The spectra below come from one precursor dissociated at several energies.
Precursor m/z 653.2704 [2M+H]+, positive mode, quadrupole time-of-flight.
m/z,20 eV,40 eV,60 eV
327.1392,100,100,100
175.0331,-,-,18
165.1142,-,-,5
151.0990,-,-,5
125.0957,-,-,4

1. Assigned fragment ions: 327.1392 C16H19N6S+; 175.0331 C9H7N2S+
2. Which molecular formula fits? C16H18N6S
3. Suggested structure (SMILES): c1ccncc1-c1ncc(CN2CCn3c(CC)nnc3C2)s1
4. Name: 3-[5-({3-ethyl-5H,6H,7H,8H-[1,2,4]triazolo[4,3-a]pyrazin-7-yl}methyl)-1,3-thiazol-2-yl]pyridine
